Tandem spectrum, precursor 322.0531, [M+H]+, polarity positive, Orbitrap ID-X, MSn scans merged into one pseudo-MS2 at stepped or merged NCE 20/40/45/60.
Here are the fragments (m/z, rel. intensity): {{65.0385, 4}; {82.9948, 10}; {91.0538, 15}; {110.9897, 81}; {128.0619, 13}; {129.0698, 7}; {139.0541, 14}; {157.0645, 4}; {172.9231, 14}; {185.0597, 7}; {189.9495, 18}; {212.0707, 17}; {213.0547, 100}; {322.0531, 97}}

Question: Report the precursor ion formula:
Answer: C18H12NO3S+
Question: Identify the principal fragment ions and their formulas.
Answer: 212.0707 C13H10NO2+, 110.9897 C5H3OS+, 82.9948 C4H3S+
Question: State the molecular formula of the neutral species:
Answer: C18H11NO3S
Question: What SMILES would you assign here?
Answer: O=C(Nc1ccc2c(=O)c3ccccc3oc2c1)c1cccs1
